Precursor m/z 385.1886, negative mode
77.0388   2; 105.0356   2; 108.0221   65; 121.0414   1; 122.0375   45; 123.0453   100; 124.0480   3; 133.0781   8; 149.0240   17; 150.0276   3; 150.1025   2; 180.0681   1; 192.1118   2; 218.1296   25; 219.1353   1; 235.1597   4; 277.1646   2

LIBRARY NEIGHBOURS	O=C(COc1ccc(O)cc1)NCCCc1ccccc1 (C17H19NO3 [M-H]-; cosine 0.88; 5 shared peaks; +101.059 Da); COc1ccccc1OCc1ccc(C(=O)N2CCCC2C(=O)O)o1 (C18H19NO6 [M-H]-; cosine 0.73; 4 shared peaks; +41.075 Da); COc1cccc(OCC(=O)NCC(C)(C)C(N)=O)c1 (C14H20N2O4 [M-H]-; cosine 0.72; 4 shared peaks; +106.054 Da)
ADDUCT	[M-H]-
NEUTRAL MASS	386.1954
CANDIDATE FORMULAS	C20H26N4O4 (+1.2 ppm), C17H27FN4O5 (-1.7 ppm), C23H25F3N2 (-2.9 ppm), C17H32F2O5S (+5.2 ppm), C22H30ClF3 (-7.6 ppm); 77 CHNOPSFCl formulas within 10 ppm
FORMULA	C20H26N4O4
FRAGMENTS	123.0453 C7H7O2-, 122.0375 C5H4N3O-, 108.0221 C4H2N3O-
SMILES	CC(C)NC(=O)c1cnn2c1CC(CNC(=O)COc1ccc(O)cc1)CC2
INSTRUMENT	Bruker timsTOF Pro 2
COLLISION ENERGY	40 eV
CCS	186.9
